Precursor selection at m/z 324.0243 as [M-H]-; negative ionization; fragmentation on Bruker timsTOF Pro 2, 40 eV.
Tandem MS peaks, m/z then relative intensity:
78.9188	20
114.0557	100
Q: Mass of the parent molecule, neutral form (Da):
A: 325.0314
Q: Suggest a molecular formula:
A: C14H16BrNO3
Q: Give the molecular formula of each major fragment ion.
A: 114.0557 C5H8NO2-, 78.9188 Br-
Q: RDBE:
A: 7
Q: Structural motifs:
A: carboxylic acid; amide; benzene ring; pyrrolidine; aryl bromide
Q: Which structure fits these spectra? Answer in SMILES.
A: O=C(O)C1CCCN1C(=O)CCc1ccc(Br)cc1
